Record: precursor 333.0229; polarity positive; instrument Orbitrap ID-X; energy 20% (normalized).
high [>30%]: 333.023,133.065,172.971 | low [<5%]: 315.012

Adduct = [M+H]+
Neutral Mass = 332.0160
Formula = C15H13BrN2O2
Fragments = 172.971 C5H6BrN2+, 133.065 C9H9O+
Groups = amide, benzene ring, pyridine, aryl bromide
Smiles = O=C(Cc1ccc2c(c1)CCO2)Nc1ccc(Br)cn1
